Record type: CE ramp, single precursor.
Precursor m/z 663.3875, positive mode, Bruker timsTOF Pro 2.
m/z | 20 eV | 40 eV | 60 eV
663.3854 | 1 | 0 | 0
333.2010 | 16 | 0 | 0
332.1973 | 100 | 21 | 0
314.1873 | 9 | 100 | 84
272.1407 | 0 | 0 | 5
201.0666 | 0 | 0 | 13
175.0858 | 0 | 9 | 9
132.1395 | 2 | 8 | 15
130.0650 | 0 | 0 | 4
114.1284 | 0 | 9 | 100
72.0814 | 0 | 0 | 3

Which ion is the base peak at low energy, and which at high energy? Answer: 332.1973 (C18H26N3O3+) and 114.1284 (C7H16N+), respectively.
adduct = [2M+H]+
fragments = 332.1973 C18H26N3O3+, 314.1873 C18H24N3O2+, 201.0666 C11H9N2O2+, 132.1395 C7H18NO+, 114.1284 C7H16N+
formula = C18H25N3O3
smiles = CC(C)N(CC(C)(C)O)C(=O)NCc1cc(=O)[nH]c2ccccc12
